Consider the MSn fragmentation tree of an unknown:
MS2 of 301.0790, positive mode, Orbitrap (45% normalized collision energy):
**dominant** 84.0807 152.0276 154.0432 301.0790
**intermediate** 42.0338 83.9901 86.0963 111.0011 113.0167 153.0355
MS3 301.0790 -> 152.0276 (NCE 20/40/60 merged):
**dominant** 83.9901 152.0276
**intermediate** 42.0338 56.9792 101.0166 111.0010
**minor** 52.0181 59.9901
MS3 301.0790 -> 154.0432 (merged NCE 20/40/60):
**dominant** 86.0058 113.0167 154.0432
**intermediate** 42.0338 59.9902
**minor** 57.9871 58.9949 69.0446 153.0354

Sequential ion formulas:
C11H17N4O2S2+ -(C5H11NO2S)-> C6H6N3S+
C11H17N4O2S2+ -(C5H9NO2S)-> C6H8N3S+
Give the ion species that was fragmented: [M+H]+
Formula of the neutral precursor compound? C11H16N4O2S2
Any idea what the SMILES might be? Cc1nn2c(S(=O)(=O)N3CCCCC3)c(C)nc2s1
Name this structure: 1-({2,6-DIMETHYLIMIDAZO[2,1-B][1,3,4]THIADIAZOL-5-YL}SULFONYL)PIPERIDINE
